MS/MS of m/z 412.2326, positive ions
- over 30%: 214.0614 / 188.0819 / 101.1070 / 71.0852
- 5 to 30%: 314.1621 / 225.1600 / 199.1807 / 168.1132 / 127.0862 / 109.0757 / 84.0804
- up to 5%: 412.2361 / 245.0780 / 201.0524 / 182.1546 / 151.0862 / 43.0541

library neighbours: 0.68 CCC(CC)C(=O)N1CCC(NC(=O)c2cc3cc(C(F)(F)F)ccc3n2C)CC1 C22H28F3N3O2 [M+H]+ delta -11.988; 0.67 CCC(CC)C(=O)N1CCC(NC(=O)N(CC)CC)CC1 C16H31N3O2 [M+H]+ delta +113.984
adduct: [M+H]+
formula: C22H29N5O3
precursor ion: C22H30N5O3+
fragments: 214.0614 C11H8N3O2+, 188.0819 C10H10N3O+, 101.1070 C5H13N2+
smiles: CCC(CC)C(=O)N1CCC(NC(=O)Nc2ccc(Oc3cccnc3)nc2)CC1
instrument: Orbitrap ID-X
collision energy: NCE 30%
